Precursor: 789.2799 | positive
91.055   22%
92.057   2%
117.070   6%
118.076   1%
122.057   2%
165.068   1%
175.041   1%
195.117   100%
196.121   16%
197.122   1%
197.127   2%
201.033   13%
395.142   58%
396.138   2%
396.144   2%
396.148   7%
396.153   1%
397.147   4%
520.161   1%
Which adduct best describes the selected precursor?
[2M+H]+
Enter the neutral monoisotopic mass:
394.1351
Give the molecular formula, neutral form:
C22H22N2O3S
Can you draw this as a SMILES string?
CC(CNS(=O)(=O)c1ccc(C(N)=O)cc1)(c1ccccc1)c1ccccc1
Which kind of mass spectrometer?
Bruker timsTOF Pro 2
Collision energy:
stepped 20/40/60 eV
CCS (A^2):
281.6
